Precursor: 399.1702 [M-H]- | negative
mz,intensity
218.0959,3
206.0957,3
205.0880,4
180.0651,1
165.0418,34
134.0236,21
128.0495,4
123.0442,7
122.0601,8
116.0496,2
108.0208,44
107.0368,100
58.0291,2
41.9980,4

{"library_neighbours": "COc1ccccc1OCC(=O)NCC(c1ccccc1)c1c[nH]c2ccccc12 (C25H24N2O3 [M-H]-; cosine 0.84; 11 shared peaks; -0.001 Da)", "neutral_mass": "400.1787", "formula": "C25H24N2O3", "fragments": "165.0418 C8H7NO3-, 134.0236 C7H4NO2-, 108.0208 C6H4O2-", "diagnostic_ions": "41.9980 = cyanate", "smiles": "COc1ccc(OCC(=O)NCC(c2ccccc2)c2c[nH]c3ccccc23)cc1", "instrument": "Orbitrap ID-X", "collision_energy": "60% (normalized)"}
